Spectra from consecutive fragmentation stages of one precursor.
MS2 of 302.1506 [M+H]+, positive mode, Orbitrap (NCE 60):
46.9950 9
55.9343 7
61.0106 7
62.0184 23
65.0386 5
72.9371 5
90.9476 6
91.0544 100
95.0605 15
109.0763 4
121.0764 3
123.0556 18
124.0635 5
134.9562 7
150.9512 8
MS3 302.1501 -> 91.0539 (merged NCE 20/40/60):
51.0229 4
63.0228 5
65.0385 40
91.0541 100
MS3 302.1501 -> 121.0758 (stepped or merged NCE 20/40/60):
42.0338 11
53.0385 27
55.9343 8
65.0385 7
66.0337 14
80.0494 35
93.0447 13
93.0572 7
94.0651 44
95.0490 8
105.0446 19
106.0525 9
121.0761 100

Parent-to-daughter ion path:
C16H20N3O3+ -(C9H13N3O3)-> C7H7+
C16H20N3O3+ -(C9H11NO3)-> C7H9N2+
- Which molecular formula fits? C16H19N3O3
- Inferred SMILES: C1COC(C(=O)NOCc2ccccc2)C1c1cnn(C)c1
